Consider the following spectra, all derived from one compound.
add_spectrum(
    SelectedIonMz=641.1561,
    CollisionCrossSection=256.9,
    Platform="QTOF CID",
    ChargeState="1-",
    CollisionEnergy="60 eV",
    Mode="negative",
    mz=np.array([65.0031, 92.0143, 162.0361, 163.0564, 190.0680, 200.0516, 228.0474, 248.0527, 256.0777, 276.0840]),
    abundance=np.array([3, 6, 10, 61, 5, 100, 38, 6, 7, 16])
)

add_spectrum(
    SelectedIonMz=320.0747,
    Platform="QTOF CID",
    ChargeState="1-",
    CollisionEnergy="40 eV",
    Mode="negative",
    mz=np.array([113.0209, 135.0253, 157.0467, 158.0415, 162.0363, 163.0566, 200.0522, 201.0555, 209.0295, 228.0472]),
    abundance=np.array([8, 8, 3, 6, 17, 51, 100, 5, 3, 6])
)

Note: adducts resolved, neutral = 321.0817 from 641.1561 as [2M-H]-, 321.0820 from 320.0747 as [M-H]-.
formula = C16H13F2NO4
fragments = from the [2M-H]- precursor, 276.0840 C15H12F2NO2-; 256.0777 C15H11FNO2-; 248.0527 C13H8F2NO2-; 162.0361 C9H5FNO-; 92.0143 C5H2NO-
smiles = O=C(O)c1coc(C(=O)NC2(c3ccc(F)cc3F)CCC2)c1
